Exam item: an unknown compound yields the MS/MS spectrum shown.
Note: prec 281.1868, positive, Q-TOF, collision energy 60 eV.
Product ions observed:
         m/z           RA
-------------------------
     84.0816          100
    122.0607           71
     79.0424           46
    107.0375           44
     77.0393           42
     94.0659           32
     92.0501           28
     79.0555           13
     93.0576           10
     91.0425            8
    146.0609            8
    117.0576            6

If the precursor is [M+H]+, then M = 281.1868 - 1.0073 = 280.1795 Da.
Note: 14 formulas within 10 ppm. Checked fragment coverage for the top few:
C15H24N2O3 +3.0 ppm, 98%
C13H21FN6 -5.9 ppm, 70%
C9H25N6O2P +6.6 ppm, 53%
C8H21FN8O2 +8.5 ppm, 58%
C10H22F2N6O -10.0 ppm, 56%
Alternative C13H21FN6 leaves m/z 122.0607 unexplained; C15H24N2O3 annotates it as C7H8NO+.
Fragment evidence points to C15H24N2O3; deviation +3.0 ppm, 5 rings plus double bonds.
Going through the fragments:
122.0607 C7H8NO+, loss of C8H17NO2
107.0375 C6H5NO+, loss of C9H20NO2
94.0659 C6H8N+, loss of C9H17NO3
93.0576 C6H7N+, loss of C9H18NO3
92.0501 C6H6N+, loss of C9H19NO3
84.0816 C5H10N+, loss of C10H15NO3
79.0555 C6H7+, loss of C9H18N2O3
79.0424 C5H5N+, loss of C10H20NO3
77.0393 C6H5+, loss of C9H20N2O3
Structural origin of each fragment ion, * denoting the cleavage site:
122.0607 *Cc1cccc(OC)n1
107.0375 *c1cccc(OC)n1
94.0659 *Cc1cccc(*)n1
93.0576 *Cc1cccc(*)n1
Record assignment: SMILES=COCC1CN(Cc2cccc(OC)n2)CC(C)(C)O1; formula=C15H24N2O3
